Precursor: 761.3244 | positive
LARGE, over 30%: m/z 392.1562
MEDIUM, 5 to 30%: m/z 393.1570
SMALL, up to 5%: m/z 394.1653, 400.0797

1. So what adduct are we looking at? [2M+Na]+
2. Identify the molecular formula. C18H22F3N3O2
3. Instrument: Bruker timsTOF Pro 2
4. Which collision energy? 40 eV
5. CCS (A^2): 253.4
